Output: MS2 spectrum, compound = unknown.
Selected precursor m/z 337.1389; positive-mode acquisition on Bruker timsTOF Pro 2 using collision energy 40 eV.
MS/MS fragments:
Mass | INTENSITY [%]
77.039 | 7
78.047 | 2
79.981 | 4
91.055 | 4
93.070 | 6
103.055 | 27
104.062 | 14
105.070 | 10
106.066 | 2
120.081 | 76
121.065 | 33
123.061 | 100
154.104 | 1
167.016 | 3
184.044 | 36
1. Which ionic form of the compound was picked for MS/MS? [M+H]+
2. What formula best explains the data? C17H21FN2O2S
3. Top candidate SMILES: Cc1ccc(F)cc1CN(C)C(C)c1ccc(S(N)(=O)=O)cc1
4. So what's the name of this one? 4-(1-{[(5-fluoro-2-methylphenyl)methyl](methyl)amino}ethyl)benzene-1-sulfonamide
